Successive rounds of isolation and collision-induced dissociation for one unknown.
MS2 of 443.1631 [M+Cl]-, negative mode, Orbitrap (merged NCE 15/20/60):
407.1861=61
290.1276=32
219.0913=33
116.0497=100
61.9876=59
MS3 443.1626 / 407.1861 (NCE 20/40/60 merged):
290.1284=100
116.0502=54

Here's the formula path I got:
C26H24ClN4O-, minus ClH gives C26H23N4O-
Q: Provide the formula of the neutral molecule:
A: C26H24N4O
Q: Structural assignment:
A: O=C(CCn1ccc2ccccc21)NC(Cc1ccccc1)c1nc2ccccc2[nH]1
